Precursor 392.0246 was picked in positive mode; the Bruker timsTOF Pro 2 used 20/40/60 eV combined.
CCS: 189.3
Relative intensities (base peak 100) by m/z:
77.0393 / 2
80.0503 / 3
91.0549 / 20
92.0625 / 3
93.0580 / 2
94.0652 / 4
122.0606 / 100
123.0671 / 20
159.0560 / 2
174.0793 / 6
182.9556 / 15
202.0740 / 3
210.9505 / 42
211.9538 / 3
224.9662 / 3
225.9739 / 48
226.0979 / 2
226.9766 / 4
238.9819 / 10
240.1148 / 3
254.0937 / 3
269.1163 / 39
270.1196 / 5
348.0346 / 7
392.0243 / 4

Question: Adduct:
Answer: [M+H]+
Question: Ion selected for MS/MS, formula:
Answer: C16H15BrN3O4+
Question: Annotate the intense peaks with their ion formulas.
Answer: 269.1163 C15H15N3O2+; 210.9505 C7H4BrN2O+; 122.0606 C7H8NO+
Question: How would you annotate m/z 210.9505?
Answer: C7H4BrN2O+
Question: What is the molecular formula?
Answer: C16H14BrN3O4
Question: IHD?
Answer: 11
Question: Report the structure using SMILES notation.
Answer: COc1ccc(-c2noc(=O)n2Cc2cc(C3CC3)no2)cc1Br
Question: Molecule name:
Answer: 3-(3-bromo-4-methoxyphenyl)-4-[(3-cyclopropyl-1,2-oxazol-5-yl)methyl]-4,5-dihydro-1,2,4-oxadiazol-5-one
